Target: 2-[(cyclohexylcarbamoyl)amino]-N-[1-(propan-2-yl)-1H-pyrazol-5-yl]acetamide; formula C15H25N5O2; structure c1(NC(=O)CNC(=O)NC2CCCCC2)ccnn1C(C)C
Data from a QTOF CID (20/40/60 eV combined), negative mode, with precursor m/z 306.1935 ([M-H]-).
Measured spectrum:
181.1096 (100) <C8H13N4O->;
139.0626 (47) <C5H7N4O->;
82.0416 (27) <C3H4N3->;
108.0203 (2) <C4H2N3O->
